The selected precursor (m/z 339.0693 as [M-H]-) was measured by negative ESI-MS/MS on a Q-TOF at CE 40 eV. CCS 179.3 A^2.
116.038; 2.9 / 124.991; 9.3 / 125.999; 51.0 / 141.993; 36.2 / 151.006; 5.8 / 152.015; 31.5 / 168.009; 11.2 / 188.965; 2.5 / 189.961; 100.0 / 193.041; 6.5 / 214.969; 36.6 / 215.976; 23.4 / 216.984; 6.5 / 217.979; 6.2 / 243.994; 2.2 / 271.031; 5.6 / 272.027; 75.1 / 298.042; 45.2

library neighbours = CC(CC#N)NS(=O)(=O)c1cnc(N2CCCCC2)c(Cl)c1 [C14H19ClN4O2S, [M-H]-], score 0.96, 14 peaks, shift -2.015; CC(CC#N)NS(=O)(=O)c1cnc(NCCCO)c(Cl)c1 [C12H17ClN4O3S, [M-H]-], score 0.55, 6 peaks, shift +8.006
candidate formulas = C19H16O4S (-1.0 ppm), C14H23Cl2O3P (+1.1 ppm), C14H17ClN4O2S (+1.5 ppm), C15H9F5N4 (+5.4 ppm), C22H12O4 (+8.9 ppm); 109 CHNOPSFCl formulas within 10 ppm
formula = C14H17ClN4O2S
smiles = CC(CC#N)NS(=O)(=O)c1cnc(N2CC=CCC2)c(Cl)c1
